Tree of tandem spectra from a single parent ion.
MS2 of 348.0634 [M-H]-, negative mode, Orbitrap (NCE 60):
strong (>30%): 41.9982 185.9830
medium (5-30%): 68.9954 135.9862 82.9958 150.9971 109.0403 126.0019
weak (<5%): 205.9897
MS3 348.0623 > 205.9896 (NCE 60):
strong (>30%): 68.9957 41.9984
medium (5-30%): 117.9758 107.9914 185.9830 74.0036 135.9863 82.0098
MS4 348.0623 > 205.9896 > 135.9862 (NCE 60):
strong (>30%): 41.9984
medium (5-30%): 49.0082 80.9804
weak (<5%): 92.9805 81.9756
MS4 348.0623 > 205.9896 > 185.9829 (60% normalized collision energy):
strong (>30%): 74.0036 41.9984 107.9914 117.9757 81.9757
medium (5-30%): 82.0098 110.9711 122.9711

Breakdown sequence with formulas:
C13H13F3N3O3S- -(C6H10N2O2)-> C7H3F3NOS- -(CHF3)-> C6H2NOS-
C13H13F3N3O3S- -(C6H10N2O2)-> C7H3F3NOS- -(FH)-> C7H2F2NOS-
FORMULA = C13H14F3N3O3S
SMILES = CC(C)CN1C(=O)NC(NC(=O)c2cccs2)(C(F)(F)F)C1=O
NAME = N-[1-(2-methylpropyl)-2,5-dioxo-4-(trifluoromethyl)imidazolidin-4-yl]thiophene-2-carboxamide
